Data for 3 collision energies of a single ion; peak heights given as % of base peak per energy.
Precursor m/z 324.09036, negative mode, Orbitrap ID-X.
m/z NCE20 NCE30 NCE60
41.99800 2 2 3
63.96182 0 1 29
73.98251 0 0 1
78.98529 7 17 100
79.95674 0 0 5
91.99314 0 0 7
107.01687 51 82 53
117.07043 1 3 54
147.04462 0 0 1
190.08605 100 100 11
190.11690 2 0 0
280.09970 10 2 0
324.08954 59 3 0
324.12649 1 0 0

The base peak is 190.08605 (C11H12NO2-) when the collision energy is low and 78.98529 (CH3O2S-) when it is high.
{"adduct": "[M-H]-", "fragments": "190.08605 C11H12NO2-, 117.07043 C9H9-, 107.01687 C3H7O2S-, 78.98529 CH3O2S-, 63.96182 O2S-", "formula": "C15H19NO5S", "smiles": "c1ccc(C2CN(C(=O)C(C)S(C)(=O)=O)CC2C(=O)O)cc1"}
